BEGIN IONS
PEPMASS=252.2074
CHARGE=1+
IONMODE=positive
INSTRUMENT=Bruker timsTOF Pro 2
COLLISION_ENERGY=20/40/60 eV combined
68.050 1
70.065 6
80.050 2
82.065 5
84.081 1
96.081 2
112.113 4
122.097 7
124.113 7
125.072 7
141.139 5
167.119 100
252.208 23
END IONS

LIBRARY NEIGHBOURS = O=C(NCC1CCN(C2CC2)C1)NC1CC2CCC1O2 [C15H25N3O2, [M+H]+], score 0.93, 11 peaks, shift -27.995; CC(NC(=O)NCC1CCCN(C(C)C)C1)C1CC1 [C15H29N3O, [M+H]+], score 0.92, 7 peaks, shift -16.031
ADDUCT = [M+H]+
NEUTRAL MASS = 251.1998
CANDIDATE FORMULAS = C14H25N3O (+1.4 ppm), C11H26FN3O2 (-3.1 ppm), C7H22FN9 (+7.6 ppm)
FORMULA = C14H25N3O
FRAGMENTS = 167.119 C9H15N2O+, 141.139 C8H17N2+, 125.072 C6H9N2O+, 124.113 C8H14N+, 122.097 C8H12N+, 112.113 C7H14N+, 82.065 C5H8N+, 70.065 C4H8N+
SMILES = O=C(NCC1CCN(C2CC2)C1)NC1CCCC1
